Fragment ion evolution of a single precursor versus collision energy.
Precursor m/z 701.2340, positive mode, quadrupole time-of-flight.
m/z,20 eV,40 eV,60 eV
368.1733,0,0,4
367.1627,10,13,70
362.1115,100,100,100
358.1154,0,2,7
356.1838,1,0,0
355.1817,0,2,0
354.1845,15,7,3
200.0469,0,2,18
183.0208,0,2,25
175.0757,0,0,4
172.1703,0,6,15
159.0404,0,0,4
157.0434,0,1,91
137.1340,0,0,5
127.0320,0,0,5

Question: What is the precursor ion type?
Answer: [2M+Na]+
Question: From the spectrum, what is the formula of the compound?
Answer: C18H17N3O4
Question: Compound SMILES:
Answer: COc1ccc(C2CC2C(=O)NCc2noc(-c3ccco3)n2)cc1
Question: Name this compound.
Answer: N-{[5-(furan-2-yl)-1,2,4-oxadiazol-3-yl]methyl}-2-(4-methoxyphenyl)cyclopropane-1-carboxamide
